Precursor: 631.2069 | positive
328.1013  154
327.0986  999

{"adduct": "[2M+Na]+", "neutral_mass": "304.1091", "formula": "C15H17ClN4O", "instrument": "Bruker timsTOF Pro 2", "collision_energy": "40 eV", "ccs": "235.2"}
